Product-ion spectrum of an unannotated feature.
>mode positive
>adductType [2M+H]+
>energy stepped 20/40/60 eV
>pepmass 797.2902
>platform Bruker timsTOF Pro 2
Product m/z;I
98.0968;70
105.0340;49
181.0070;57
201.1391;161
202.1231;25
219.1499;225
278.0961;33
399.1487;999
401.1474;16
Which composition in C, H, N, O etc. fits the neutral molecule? C20H22N4O3S. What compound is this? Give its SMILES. O=C(NCC1CCCCN1S(=O)(=O)c1c[nH]c2ncccc12)c1ccccc1.
